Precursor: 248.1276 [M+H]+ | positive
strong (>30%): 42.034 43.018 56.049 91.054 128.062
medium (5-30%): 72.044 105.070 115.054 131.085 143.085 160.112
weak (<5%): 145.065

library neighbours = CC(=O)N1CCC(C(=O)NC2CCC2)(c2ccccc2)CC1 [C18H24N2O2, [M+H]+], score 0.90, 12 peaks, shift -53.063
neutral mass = 247.1208
candidate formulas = C8H18N5O2P (+2.1 ppm), C14H17NO3 (-2.1 ppm), C9H17F4NO2 (+3.2 ppm); 7 CHNOPSFCl formulas within 5 ppm
formula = C14H17NO3
groups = carboxylic acid; amide; benzene ring; piperidine
smiles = CC(=O)N1CCC(C(=O)O)(c2ccccc2)CC1
instrument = Orbitrap ID-X
collision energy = 60% (normalized)
